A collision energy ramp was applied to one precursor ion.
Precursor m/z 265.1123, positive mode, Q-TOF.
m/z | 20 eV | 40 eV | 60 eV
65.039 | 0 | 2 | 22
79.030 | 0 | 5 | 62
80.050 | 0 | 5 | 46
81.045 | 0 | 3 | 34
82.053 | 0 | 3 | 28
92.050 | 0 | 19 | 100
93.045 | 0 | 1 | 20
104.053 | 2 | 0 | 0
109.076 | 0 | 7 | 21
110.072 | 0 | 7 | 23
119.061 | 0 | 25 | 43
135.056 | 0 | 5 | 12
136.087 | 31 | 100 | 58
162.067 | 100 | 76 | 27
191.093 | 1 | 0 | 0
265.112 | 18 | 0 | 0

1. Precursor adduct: [M+H]+
2. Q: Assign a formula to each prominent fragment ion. 162.067 C8H8N3O+; 136.087 C7H10N3+; 119.061 C7H7N2+; 93.045 C5H5N2+; 82.053 C4H6N2+; 81.045 C4H5N2+; 80.050 C5H6N+; 79.030 C4H3N2+
3. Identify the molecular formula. C12H16N4OS
4. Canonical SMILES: O=C(NCC1CSC1)Nc1ccc(C2CC2)nn1
